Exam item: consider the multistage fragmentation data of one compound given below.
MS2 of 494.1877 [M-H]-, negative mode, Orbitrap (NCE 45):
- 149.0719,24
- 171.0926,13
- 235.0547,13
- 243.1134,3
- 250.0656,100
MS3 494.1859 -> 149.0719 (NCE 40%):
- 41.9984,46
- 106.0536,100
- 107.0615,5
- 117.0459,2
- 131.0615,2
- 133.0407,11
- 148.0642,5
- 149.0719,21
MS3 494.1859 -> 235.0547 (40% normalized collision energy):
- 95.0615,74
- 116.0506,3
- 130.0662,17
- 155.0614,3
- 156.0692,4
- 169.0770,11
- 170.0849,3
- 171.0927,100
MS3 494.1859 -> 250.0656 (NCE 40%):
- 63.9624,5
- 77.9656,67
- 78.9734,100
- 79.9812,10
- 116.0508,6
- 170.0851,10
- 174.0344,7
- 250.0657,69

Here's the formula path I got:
C25H28N5O4S- -(C17H19N3O3S)-> C8H9N2O-
C25H28N5O4S- -(C14H17N3O2)-> C11H11N2O2S-
C25H28N5O4S- -(C14H16N2O2)-> C11H12N3O2S-
Identify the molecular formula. C25H29N5O4S
Identify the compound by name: 1-[(3,5-DIMETHYL-1-PHENYL-1H-PYRAZOL-4-YL)SULFONYL]-N-(4-ACETAMIDOPHENYL)PIPERIDINE-4-CARBOXAMIDE
Structure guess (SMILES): c1(C)c(S(=O)(=O)N2CCC(C(=O)Nc3ccc(NC(C)=O)cc3)CC2)c(C)nn1-c1ccccc1
